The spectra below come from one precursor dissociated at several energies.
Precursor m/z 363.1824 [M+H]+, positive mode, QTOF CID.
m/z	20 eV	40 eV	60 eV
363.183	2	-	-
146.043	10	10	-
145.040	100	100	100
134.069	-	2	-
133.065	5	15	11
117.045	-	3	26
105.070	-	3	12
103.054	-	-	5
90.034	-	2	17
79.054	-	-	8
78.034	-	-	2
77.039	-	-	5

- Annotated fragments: 145.040 C8H5N2O+; 133.065 C9H9O+; 117.045 C7H5N2+; 105.070 C8H9+; 90.034 C6H4N+
- State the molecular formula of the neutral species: C21H22N4O2
- Structure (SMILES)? CCc1ccc(C(=O)N2CCN(C(=O)c3cnn4ccccc34)CC2)cc1
